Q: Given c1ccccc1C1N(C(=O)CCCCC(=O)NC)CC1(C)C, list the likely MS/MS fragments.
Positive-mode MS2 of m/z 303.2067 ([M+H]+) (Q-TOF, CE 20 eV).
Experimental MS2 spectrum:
114.092 6
142.087 100
171.113 4
303.207 7
